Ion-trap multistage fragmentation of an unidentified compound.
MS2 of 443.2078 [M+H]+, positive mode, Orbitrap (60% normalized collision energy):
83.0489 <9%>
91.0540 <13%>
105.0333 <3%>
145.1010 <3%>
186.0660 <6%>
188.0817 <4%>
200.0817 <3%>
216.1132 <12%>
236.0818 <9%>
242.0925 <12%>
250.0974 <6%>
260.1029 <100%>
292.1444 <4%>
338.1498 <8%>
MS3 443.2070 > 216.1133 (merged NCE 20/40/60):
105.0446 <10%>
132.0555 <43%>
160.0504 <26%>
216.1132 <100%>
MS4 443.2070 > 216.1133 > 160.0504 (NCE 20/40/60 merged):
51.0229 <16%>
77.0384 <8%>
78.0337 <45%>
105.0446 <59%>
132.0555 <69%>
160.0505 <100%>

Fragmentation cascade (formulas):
C26H27N4O3+ -(C14H13NO2)-> C12H14N3O+ -(C4H8)-> C8H6N3O+
Q: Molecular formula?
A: C26H26N4O3
Q: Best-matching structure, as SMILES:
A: COc1cccc(NC(=O)c2cnn3c2NC2=C(C(=O)CC(C)(C)C2)C3c2ccccc2)c1
